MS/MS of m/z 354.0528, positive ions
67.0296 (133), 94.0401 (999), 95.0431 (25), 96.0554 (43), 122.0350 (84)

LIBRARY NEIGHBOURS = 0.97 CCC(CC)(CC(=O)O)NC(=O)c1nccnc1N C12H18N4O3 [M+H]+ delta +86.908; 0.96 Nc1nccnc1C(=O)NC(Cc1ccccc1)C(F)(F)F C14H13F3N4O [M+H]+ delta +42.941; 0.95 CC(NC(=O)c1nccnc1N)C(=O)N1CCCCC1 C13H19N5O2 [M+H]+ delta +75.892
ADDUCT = [M+H]+
FORMULA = C14H13Cl2N5O2
PRECURSOR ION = C14H14Cl2N5O2+
FRAGMENTS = 122.0350 C5H4N3O+, 96.0554 C4H6N3+, 94.0401 C4H4N3+, 67.0296 C3H3N2+
NAME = 2-[1-(3-aminopyrazin-2-yl)-N-methylformamido]-N-(3,4-dichlorophenyl)acetamide
SMILES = CN(CC(=O)Nc1ccc(Cl)c(Cl)c1)C(=O)c1nccnc1N
INSTRUMENT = Bruker timsTOF Pro 2
COLLISION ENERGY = 60 eV
CCS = 183.8
